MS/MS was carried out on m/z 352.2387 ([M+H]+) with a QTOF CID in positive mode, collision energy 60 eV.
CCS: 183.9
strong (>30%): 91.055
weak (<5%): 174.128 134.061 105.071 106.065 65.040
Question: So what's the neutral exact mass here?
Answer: 351.2311
Question: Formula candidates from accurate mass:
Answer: C22H29N3O (+1.0 ppm), C14H33N5O3S (+2.9 ppm), C12H30FN9S (-4.2 ppm), C17H35FNO3P (-6.9 ppm); 18 CHNOPSFCl formulas within 10 ppm
Question: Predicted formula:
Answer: C22H29N3O
Question: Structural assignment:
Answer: c1cc(C2OCCCC2NC2CCCN(Cc3ccccc3)C2)ccn1
